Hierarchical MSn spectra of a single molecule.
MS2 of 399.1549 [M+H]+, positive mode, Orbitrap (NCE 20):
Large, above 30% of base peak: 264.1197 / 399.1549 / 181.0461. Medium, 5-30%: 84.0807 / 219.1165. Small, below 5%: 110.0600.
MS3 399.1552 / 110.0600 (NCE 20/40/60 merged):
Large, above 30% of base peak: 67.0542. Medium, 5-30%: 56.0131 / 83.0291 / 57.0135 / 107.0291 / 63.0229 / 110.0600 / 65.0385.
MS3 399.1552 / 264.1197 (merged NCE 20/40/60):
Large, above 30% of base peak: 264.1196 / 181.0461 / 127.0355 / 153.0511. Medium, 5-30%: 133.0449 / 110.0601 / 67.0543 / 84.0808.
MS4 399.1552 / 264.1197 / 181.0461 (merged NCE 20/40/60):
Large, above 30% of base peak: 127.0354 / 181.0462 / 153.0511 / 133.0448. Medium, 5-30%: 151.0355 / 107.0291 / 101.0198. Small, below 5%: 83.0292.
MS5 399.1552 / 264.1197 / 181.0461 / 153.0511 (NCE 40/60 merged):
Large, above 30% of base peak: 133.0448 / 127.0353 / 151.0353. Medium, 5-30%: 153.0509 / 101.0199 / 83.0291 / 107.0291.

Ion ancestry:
C19H25F2N2O3S+, minus C13H17F2NO2S gives C6H8NO+
C19H25F2N2O3S+, minus C4H9NO2S gives C15H16F2NO+, minus C5H9N gives C10H7F2O+, minus CO gives C9H7F2+
- Identify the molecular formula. C19H24F2N2O3S
- Resolved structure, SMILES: Fc1cccc(F)c1C1CC1C(=O)N1CCC(N2CCS(=O)(=O)CC2)CC1
